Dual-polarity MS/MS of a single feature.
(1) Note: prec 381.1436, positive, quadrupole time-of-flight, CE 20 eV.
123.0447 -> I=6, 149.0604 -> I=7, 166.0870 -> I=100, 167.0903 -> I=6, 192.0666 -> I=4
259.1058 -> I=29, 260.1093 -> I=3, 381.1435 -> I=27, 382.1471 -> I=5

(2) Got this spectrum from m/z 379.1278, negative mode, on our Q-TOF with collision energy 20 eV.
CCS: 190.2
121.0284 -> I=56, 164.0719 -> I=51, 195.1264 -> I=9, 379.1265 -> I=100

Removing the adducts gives 380.1363 from 381.1436 as [M+H]+; 380.1351 from 379.1278 as [M-H]-.
{"formula": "C19H19F3N2O3", "fragments": "from the [M+H]+ precursor, 259.1058 C12H14F3N2O+; 192.0666 C10H10NO3+", "name": "8-hydroxy-N-{2-[4-(trifluoromethyl)phenyl]ethyl}-2,3,4,5-tetrahydro-1,4-benzoxazepine-4-carboxamide", "smiles": "c1(CCNC(=O)N2CCOc3cc(O)ccc3C2)ccc(C(F)(F)F)cc1"}
